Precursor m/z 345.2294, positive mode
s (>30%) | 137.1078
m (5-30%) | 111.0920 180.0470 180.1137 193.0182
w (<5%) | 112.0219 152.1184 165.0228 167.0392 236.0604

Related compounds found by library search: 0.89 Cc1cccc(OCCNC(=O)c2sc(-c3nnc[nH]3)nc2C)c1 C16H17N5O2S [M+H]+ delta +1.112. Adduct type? [M+H]+. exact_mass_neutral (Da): 344.2212. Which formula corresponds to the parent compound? C19H28N4O2. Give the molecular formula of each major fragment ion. 137.1078 C8H13N2+, 111.0920 C6H11N2+. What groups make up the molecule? urea; benzene ring; pyrazole. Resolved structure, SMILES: Cc1cccc(OC(C)CNC(=O)NC(C)c2c(C)nn(C)c2C)c1. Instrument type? Bruker timsTOF Pro 2. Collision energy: 40 eV. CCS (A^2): 184.2.
